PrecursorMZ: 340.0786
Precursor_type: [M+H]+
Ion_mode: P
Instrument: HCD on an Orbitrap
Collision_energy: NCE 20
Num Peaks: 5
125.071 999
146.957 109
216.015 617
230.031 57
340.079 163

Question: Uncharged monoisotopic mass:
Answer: 339.0711
Question: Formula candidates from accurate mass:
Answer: C8H16F3N3O6S (+0.4 ppm), C14H17N3O3S2 (+0.6 ppm), C10H20ClF2NO5S (-1.6 ppm); 48 CHNOPSFCl formulas within 5 ppm
Question: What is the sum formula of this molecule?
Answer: C14H17N3O3S2
Question: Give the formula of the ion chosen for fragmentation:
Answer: C14H18N3O3S2+
Question: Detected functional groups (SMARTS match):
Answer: sulfonamide, pyrrolidine, thiophene, pyrimidine
Question: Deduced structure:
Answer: Cc1cc(C)nc(OC2CCN(S(=O)(=O)c3cccs3)C2)n1
